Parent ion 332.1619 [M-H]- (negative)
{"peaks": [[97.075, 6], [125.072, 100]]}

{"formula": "C17H23N3O4", "smiles": "CCOc1ccc(-c2nonc2NC(=O)CC(C)C)cc1OCC", "name": "N-[4-(3,4-diethoxyphenyl)-1,2,5-oxadiazol-3-yl]-3-methylbutanamide", "instrument": "Bruker timsTOF Pro 2", "collision_energy": "60 eV", "ccs": "183.1"}
